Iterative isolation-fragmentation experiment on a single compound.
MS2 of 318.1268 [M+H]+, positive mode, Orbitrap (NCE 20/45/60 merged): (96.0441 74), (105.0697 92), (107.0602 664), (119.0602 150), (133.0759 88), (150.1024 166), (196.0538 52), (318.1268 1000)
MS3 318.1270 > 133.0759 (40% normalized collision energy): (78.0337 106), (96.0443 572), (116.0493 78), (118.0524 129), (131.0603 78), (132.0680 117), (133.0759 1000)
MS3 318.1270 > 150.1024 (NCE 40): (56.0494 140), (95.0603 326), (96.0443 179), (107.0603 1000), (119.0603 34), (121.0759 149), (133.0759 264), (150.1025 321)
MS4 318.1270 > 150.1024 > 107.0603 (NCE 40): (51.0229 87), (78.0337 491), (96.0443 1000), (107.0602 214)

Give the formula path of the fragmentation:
C16H20N3O2S+ -(C8H11NO2S)-> C8H9N2+
C16H20N3O2S+ -(C8H8O2S)-> C8H12N3+ -(C2H5N)-> C6H7N2+
Q: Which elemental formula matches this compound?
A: C16H19N3O2S
Q: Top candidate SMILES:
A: O=S(=O)(CCc1ccccc1)NC1CN(c2ccccn2)C1
